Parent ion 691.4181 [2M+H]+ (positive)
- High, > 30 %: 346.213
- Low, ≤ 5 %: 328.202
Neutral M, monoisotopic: 345.2052
Formula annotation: C19H27N3O3
Assigned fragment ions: 346.213 C19H28N3O3+; 328.202 C19H26N3O2+
Annotated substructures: amide; lactam; benzene ring
Proposed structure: CC(C)(C)c1ccc(C(=O)NCC(=O)NC2CCNC(=O)CC2)cc1
Instrument: Bruker timsTOF Pro 2
Collision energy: 20 eV
Collision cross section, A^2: 272.2
